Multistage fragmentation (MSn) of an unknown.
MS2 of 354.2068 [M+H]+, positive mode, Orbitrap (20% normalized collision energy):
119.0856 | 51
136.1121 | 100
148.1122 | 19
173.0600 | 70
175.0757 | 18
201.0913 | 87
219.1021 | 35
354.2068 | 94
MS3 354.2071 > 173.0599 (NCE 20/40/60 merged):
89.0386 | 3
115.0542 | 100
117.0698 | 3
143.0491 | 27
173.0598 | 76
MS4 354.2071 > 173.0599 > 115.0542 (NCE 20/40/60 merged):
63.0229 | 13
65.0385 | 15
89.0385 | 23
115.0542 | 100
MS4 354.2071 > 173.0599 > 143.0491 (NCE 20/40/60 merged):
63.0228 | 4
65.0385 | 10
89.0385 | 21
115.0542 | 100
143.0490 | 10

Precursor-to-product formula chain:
C22H28NO3+ -(C11H19NO)-> C11H9O2+ -(C2H2O2)-> C9H7+
C22H28NO3+ -(C11H19NO)-> C11H9O2+ -(CH2O)-> C10H7O+
Q: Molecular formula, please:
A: C22H27NO3
Q: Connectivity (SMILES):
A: CC(CNCC1(c2ccc3c(c2)OCO3)CCOCC1)c1ccccc1
